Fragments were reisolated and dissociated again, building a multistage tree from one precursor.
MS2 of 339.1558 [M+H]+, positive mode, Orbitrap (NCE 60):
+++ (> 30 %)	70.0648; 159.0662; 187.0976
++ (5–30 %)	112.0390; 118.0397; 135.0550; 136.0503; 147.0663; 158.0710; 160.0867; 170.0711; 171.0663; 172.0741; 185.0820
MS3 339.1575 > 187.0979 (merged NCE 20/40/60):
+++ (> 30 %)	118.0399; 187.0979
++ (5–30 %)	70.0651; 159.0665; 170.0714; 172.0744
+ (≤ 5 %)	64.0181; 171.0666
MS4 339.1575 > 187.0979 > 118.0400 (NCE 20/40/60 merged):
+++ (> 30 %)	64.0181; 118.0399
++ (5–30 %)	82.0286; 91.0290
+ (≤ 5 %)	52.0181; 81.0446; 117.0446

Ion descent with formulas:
C17H19N6O2+ -(C7H8N2O2)-> C10H11N4+ -(C4H7N)-> C6H4N3+
FORMULA: C17H18N6O2
SMILES: CNC(=O)c1cc(OC2CCN(c3ncnc4[nH]ccc34)C2)ccn1
